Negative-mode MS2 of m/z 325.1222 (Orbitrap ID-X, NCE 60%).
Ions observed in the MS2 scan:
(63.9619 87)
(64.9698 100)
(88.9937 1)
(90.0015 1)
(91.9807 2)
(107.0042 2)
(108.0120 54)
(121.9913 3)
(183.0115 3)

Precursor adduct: [M-H]-
Give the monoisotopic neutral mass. 326.1300
Precursor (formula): C15H21N2O4S-
Interpreted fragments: 108.0120 C2H6NO2S-, 64.9698 HO2S-, 63.9619 O2S-
The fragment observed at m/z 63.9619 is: O2S-
Which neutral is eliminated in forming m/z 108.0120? C13H15NO2
Formula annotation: C15H22N2O4S
From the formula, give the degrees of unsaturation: 6
Contained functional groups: carboxylic acid; tertiary amine; sulfonamide; benzene ring; pyrrolidine
SMILES: CCNS(=O)(=O)C1CCN(C(C(=O)O)c2ccccc2C)C1
